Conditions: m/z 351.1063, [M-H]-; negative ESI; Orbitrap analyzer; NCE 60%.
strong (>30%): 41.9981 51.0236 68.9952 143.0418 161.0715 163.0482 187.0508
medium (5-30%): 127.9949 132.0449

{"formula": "C16H15F3N4O2", "smiles": "Cc1nn(CC(F)(F)F)cc1C(=O)Nc1ccc2c(c1)C(=O)NCC2"}
